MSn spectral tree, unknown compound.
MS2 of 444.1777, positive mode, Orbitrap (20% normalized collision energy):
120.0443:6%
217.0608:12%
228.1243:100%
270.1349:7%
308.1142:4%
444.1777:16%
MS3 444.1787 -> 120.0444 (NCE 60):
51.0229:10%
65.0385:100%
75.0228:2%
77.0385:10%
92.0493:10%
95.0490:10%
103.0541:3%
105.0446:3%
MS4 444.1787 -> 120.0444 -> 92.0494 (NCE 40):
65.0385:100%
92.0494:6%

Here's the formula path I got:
C23H22N7O3+ -(C16H16N6O2)-> C7H6NO+ -(CO)-> C6H6N+
1. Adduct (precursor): [M+H]+
2. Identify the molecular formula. C23H21N7O3
3. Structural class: Organoheterocyclic compounds > Benzodiazepines
4. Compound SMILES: O=C(CC1NC(=O)c2ccccc2NC1=O)Nc1n[nH]c(CCc2c[nH]c3ccccc23)n1
